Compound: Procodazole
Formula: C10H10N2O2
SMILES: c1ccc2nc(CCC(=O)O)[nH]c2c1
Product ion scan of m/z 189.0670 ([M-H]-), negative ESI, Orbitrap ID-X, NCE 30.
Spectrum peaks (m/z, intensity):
130.053:17[C8H6N2-] 143.061:15[C9H7N2-] 145.077:100[C9H9N2-] 162.043:3 171.056:23[C10H7N2O-] 189.066:9[C10H9N2O2-]
